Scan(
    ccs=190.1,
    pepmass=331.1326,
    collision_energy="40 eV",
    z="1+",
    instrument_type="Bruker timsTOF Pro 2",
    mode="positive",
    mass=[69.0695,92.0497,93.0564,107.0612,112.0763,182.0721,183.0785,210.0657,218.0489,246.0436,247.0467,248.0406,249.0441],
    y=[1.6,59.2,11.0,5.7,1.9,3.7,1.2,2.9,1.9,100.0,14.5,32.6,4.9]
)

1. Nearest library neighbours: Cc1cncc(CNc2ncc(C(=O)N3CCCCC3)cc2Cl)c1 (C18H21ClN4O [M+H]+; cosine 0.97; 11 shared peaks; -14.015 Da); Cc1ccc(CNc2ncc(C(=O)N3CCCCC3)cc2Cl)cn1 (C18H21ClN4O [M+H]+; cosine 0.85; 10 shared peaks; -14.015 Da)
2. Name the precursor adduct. [M+H]+
3. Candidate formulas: C17H19ClN4O (+1.8 ppm), C13H25F2O3PS (+7.0 ppm), C10H13F3N10 (-7.1 ppm), C16H20F2O5 (-7.7 ppm), C10H18N8O3S (+9.3 ppm); 64 CHNOPSFCl formulas within 10 ppm
4. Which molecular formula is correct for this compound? C17H19ClN4O
5. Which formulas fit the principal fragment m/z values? 246.0436 C12H9ClN3O+; 182.0721 C11H8N3+; 107.0612 C6H7N2+; 92.0497 C6H6N+
6. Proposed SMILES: O=C(c1cnc(NCc2cccnc2)c(Cl)c1)N1CCCCC1
